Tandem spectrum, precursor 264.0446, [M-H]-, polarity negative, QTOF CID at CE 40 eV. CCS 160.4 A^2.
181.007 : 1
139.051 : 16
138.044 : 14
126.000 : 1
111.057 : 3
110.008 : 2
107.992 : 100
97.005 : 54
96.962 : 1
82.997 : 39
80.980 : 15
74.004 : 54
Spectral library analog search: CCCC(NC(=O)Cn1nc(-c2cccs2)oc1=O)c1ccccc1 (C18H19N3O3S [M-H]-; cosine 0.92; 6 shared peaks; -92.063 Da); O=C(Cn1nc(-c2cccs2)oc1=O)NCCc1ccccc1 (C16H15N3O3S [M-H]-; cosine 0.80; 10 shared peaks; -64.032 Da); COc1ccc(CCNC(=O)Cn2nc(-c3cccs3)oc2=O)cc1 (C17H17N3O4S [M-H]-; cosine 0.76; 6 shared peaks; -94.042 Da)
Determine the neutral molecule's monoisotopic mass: 265.0521
Elemental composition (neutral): C11H11N3O3S
Can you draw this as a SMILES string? C=CCNC(=O)Cn1nc(-c2cccs2)oc1=O
Putative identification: 2-[2-oxo-5-(thiophen-2-yl)-2,3-dihydro-1,3,4-oxadiazol-3-yl]-N-(prop-2-en-1-yl)acetamide
